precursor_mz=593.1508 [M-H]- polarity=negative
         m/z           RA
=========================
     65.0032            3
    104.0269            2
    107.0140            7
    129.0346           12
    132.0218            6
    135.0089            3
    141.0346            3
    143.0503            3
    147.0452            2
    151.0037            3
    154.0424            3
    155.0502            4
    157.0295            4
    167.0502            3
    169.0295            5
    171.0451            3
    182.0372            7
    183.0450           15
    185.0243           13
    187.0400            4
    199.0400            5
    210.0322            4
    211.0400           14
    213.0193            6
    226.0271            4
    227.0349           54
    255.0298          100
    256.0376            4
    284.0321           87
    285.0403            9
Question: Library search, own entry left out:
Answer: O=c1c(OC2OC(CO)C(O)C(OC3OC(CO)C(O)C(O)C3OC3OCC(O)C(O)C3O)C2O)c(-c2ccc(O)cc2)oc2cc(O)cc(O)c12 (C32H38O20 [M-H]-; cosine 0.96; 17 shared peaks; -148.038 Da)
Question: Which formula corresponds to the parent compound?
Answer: C27H30O15
Question: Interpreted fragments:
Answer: 285.0403 C15H9O6-, 284.0321 C15H8O6-, 255.0298 C14H7O5-, 132.0218 C8H4O2-, 107.0140 C6H3O2-
Question: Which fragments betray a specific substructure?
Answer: 151.0037 = flavonoid A-ring RDA ion (1,3A-)
Question: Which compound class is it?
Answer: Flavonoids / Flavonoid glycosides
Question: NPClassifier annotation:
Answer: Shikimates and Phenylpropanoids; Flavonoids; Flavonols
Question: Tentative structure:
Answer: C1(O)C(O)C(CO)OC(Oc2c(-c3ccc(O)cc3)oc3cc(O)cc(O)c3c2=O)C1OC1OC(C)C(O)C(O)C1O
Question: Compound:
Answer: Kaempferol-3-glucorhamnoside
Question: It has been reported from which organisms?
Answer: Ginkgo biloba, Clitoria ternatea, Allium ursinum, Mallotus metcalfianus and 8 more
Question: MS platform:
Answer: Orbitrap ID-X, MSn scans merged into one pseudo-MS2
Question: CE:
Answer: NCE 20/40/45/60 merged
